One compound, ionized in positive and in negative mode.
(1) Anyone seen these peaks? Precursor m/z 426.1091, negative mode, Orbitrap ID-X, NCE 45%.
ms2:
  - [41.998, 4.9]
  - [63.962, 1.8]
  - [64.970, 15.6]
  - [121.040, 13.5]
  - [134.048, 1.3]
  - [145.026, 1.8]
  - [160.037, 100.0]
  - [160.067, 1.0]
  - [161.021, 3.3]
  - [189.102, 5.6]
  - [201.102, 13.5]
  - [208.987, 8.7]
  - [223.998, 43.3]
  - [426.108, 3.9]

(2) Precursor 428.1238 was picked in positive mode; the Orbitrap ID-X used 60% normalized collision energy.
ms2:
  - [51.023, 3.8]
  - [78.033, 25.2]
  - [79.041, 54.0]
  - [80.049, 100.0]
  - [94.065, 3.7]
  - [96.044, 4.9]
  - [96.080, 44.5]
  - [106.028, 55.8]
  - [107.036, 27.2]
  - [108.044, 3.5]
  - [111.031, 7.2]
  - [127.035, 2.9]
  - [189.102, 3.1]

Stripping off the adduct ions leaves 427.1164 from 426.1091 as [M-H]-; 427.1165 from 428.1238 as [M+H]+.
Q: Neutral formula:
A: C19H20F3N3O3S
Q: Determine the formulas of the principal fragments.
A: from the [M-H]- precursor, 201.102 C12H13N2O-; 189.102 C11H13N2O-; 121.040 C6H5N2O-; 64.970 HO2S-; 41.998 CNO-
Q: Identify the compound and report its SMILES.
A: C(NS(=O)(=O)c1ccc(C(F)(F)F)cc1)C1CCN(C(=O)c2ccncc2)CC1
